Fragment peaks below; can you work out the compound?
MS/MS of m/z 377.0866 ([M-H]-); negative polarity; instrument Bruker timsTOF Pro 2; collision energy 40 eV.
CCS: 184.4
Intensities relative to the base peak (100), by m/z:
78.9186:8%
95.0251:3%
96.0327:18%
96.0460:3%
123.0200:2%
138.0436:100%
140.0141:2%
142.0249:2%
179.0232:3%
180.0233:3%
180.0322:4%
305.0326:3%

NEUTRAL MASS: 378.0943
PRECURSOR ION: C18H22BrN2O2-
FRAGMENTS: 138.0436 C6H6N2O2-, 96.0327 C4H4N2O-, 95.0251 C4H3N2O-, 78.9186 Br-
DIAGNOSTIC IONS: 78.9186 = bromide
FORMULA: C18H23BrN2O2
RDBE: 8
GROUPS: amide, benzene ring, aryl bromide
SMILES: Cc1cc(CC(=O)NC(C)(CC(C)C)c2cccc(Br)c2)no1
NAME: N-[2-(3-bromophenyl)-4-methylpentan-2-yl]-2-(5-methyl-1,2-oxazol-3-yl)acetamide
